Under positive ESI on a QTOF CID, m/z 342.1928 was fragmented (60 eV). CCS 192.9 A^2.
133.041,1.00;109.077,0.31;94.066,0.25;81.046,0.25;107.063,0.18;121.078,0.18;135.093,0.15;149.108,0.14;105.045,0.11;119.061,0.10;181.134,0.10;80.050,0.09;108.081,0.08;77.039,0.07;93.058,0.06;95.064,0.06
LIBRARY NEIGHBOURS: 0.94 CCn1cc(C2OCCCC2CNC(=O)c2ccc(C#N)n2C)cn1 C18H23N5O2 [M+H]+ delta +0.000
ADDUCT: [M+H]+
FORMULA: C18H23N5O2
FRAGMENTS: 133.041 C7H5N2O+, 121.078 C7H9N2+, 109.077 C6H9N2+, 94.066 C6H8N+, 81.046 C4H5N2+
SMILES: c1nn(CC)cc1C1OCCCC1CNC(=O)c1cc(C#N)[nH]c1C
